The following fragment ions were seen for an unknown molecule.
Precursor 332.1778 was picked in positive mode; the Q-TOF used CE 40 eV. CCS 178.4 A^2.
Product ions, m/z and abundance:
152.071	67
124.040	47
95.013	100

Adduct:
[M+H]+
m/z 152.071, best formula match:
C8H10NO2+
Give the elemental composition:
C18H22FN3O2
Degrees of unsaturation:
9
Connectivity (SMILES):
O=C(NCCCN1CCN(c2ccccc2F)CC1)c1ccco1
